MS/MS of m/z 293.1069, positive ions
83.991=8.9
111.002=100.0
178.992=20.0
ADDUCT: [M+H]+
CANDIDATE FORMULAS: C14H22Cl2O2 (-0.2 ppm), C13H16N4O2S (+0.8 ppm), C8H19F2N2O5P (-1.2 ppm), C7H18F2N4O4S (-7.0 ppm); 40 CHNOPSFCl formulas within 10 ppm
FORMULA: C13H16N4O2S
FRAGMENTS: 178.992 C7H3N2O2S+
SMILES: O=C(NCC1CCCNC1)c1cnc2sccn2c1=O
INSTRUMENT: Bruker timsTOF Pro 2
COLLISION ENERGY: 60 eV
CCS: 168.2
